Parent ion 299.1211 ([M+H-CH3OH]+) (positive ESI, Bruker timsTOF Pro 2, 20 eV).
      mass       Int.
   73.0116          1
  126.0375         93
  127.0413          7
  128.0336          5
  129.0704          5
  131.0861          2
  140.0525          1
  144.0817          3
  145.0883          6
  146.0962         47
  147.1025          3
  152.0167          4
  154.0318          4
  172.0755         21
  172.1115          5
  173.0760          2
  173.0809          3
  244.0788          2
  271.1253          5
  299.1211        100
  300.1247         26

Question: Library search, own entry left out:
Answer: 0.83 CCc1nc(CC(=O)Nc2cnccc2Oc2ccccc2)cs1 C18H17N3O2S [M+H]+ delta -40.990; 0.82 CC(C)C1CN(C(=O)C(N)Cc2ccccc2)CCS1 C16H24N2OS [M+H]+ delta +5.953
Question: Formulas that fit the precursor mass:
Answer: C18H22N2O2S (-0.5 ppm), C15H26ClF3S (+1.4 ppm), C13H23ClN6S (+2.1 ppm), C10H18F4N6O2 (-8.2 ppm); 59 CHNOPSFCl formulas within 10 ppm
Question: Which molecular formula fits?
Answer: C18H22N2O2S
Question: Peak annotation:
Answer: 172.0755 C11H10NO+; 146.0962 C10H12N+; 126.0375 C6H8NS+
Question: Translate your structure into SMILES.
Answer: COC(C)c1nc(C)c(C(=O)N2CCc3ccccc3CC2)s1
